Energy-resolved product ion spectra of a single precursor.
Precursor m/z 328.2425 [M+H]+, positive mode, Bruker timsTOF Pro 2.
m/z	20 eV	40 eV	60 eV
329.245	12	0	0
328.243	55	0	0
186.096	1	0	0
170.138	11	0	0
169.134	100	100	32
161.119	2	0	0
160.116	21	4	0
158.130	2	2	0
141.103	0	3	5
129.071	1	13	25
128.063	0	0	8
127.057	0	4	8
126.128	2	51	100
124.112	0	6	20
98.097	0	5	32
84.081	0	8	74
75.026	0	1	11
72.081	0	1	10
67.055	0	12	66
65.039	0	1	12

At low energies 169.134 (C9H17N2O+) dominates the spectrum; 126.128 (C8H16N+) does so at high energies.
formula: C17H33N3OS
smiles: CCCN1CCC(NC(=O)N(C)C2CCC(SCC)C2)CC1
